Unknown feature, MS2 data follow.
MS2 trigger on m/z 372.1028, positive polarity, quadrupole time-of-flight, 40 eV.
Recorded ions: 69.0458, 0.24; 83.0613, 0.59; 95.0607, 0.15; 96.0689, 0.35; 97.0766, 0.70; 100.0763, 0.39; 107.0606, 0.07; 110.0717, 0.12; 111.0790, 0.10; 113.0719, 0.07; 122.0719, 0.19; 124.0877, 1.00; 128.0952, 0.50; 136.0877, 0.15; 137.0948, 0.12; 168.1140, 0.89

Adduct [M+H]+ -> M = 372.1028 - 1.0073 = 371.0955 Da
How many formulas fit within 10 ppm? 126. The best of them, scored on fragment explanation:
C13H12F3N7O3 +0.4 ppm, 100%
C15H18FN3O5S +1.1 ppm, 100%
C11H17N9O2S2 +2.3 ppm, 100%
C14H17N3O9 -2.6 ppm, 100%
C15H18FN3O5S or C14H17N3O9? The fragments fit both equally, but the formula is C15H18FN3O5S (+1.1 ppm, RDBE 8).
Explaining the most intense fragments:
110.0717 C5H8N3+, loss of C10H11FO5S
107.0606 C6H7N2+, loss of C9H12FNO5S
97.0766 C5H9N2+, loss of C10H10FNO5S
96.0689 C5H8N2+, loss of C10H11FNO5S
95.0607 C5H7N2+, loss of C10H12FNO5S
Each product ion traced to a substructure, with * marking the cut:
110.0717 *Nc1c(C)nn(*)c1C
107.0606 *Cn1nc(C)c(*)c1C
97.0766 *c1c(C)nn(*)c1C
96.0689 *c1c(C)nn(*)c1C
Structure: COCCn1nc(C)c(NS(=O)(=O)c2ccc(C(=O)O)cc2F)c1C (C15H18FN3O5S).
